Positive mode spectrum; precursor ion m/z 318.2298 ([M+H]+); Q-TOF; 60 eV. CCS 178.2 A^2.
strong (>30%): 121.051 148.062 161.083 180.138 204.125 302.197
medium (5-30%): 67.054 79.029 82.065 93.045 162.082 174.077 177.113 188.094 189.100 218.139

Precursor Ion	C17H28N5O+
Fragments	204.125 C10H14N5+; 148.062 C6H6N5+; 121.051 C5H5N4+
Formula	C17H27N5O
Rdbe	7
Groups	alcohol
Smiles	n1nc(C(C)(C)C)n2nc(N3CCC(O)CC(C)(C)C3)ccc12
